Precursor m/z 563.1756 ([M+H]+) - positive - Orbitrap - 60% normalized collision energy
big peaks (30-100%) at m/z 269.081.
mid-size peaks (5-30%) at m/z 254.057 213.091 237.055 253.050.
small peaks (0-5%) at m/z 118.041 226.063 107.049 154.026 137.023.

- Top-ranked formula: C27H30O13
- NPClassifier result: Shikimates and Phenylpropanoids / Isoflavonoids / Isoflavones
- Substructures: alcohol; methoxy; glycoside; benzene ring
- Library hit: 4'-Methoxy-7-[6-O-D-apio-beta-D-furanosyl-beta-D-glucopyranosyloxy]isoflavone
- Putative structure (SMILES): c1(OC)ccc(-c2coc3cc(OC4OC(COC5OCC(O)(CO)C5O)C(O)C(O)C4O)ccc3c2=O)cc1
